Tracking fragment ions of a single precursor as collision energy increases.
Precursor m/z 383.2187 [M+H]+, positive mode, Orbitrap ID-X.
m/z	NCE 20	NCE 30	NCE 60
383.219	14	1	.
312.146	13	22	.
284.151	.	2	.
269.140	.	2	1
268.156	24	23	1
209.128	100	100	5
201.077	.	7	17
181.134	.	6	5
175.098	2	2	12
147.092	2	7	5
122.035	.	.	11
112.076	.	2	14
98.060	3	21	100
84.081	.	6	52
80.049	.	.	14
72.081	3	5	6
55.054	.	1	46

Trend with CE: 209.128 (C11H17N2O2+) dominant early, 98.060 (C5H8NO+) dominant late.
Question: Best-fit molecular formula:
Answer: C20H26N6O2
Question: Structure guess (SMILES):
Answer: O=C(Nc1cnn(Cc2ccncc2)c1)C1CCCN(C(=O)N2CCCC2)C1
